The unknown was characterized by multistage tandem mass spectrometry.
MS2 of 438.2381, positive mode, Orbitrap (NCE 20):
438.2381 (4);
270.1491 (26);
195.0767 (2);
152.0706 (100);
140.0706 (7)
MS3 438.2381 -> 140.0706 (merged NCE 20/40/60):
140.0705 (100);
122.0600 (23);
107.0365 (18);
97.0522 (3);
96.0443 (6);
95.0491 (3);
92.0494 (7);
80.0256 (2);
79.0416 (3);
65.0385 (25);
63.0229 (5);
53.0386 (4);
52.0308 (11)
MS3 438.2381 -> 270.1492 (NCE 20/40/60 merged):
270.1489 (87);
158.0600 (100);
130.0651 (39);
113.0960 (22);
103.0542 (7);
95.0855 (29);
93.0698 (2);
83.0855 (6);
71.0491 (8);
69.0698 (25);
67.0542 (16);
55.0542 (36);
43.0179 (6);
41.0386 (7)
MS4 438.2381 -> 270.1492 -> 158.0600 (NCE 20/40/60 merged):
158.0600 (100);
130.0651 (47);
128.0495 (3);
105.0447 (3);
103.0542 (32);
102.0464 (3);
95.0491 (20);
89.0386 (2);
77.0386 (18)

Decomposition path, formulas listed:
C25H32N3O4+ -(C18H22N2O2)-> C7H10NO2+
C25H32N3O4+ -(C8H12N2O2)-> C17H20NO2+ -(C7H12O)-> C10H8NO+
Adduct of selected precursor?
[M+H]+
What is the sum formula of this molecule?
C25H31N3O4
Annotated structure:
COc1cc(C)[nH]c(=O)c1CNC(=O)c1c(C)n(C(C)C2CCOCC2)c2ccccc12
